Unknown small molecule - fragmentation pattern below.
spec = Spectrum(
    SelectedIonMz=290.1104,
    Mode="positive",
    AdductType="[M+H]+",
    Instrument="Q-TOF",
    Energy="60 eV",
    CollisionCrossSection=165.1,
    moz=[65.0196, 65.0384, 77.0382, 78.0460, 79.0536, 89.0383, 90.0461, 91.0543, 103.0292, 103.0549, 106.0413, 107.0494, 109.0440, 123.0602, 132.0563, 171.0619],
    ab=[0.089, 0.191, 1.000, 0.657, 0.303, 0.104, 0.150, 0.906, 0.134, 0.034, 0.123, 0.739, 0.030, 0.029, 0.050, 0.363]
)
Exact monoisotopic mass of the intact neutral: 289.1027. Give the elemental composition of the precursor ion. C15H14F2N3O+. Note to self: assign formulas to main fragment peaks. 171.0619 C9H9F2O+, 107.0494 C7H7O+, 103.0292 C6H3N2+, 91.0543 C7H7+, 89.0383 C7H5+, 79.0536 C6H7+, 77.0382 C6H5+, 65.0384 C5H5+. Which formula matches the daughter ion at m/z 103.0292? C6H3N2+. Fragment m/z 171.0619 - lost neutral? C6H5N3. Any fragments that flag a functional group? 91.0543 = benzyl/tropylium; 77.0382 = phenyl. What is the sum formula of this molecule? C15H13F2N3O. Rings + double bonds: 10. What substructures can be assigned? aniline nitrogen, nitrile, benzene ring, pyridine. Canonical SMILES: N#Cc1ccnc(NCc2cccc(OCC(F)F)c2)c1.
